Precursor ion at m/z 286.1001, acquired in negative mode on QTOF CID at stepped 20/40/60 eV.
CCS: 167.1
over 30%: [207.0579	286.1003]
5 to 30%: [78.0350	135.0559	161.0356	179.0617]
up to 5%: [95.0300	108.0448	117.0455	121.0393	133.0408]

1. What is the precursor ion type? [M-H]-
2. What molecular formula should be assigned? C15H14FN3O2
3. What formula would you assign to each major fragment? 207.0579 C10H8FN2O2-; 161.0356 C8H5N2O2-; 135.0559 C7H7N2O-; 95.0300 C6H4F-; 78.0350 C5H4N-
4. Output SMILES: O=C(CNC(=O)c1ccncc1)NCc1cccc(F)c1
